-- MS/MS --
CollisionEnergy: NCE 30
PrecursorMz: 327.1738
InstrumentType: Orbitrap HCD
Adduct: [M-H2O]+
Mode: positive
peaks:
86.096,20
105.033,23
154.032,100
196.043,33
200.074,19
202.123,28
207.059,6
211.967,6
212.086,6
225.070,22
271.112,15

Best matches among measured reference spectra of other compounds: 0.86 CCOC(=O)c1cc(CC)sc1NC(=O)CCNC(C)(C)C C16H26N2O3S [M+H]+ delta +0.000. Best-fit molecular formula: C22H23N3O. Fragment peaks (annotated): 271.112 C18H13N3+. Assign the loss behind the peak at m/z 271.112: C4H8. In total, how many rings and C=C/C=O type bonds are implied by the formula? 13. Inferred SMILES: Cc1ccc(NC(=O)N2CCn3cccc3C2c2ccccc2)cc1C.
